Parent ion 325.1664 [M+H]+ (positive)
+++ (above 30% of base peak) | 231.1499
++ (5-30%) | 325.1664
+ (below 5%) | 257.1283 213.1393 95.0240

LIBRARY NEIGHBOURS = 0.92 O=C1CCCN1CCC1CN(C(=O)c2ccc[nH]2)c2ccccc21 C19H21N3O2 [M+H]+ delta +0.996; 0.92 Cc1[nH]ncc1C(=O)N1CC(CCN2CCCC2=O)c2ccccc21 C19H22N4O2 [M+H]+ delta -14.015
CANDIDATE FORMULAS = C13H23F3N4S (-1.3 ppm), C18H20N4O2 (+1.5 ppm), C18H28OS2 (+3.0 ppm), C10H24N6O4S (+3.5 ppm), C14H28O6S (-4.7 ppm); 35 CHNOPSFCl formulas within 10 ppm
FORMULA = C18H20N4O2
FRAGMENTS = 231.1499 C14H19N2O+; 95.0240 C4H3N2O+
SMILES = O=C1CCCN1CCC1CN(C(=O)c2cn[nH]c2)c2ccccc21
INSTRUMENT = Bruker timsTOF Pro 2
COLLISION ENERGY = 20 eV
CCS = 169.2
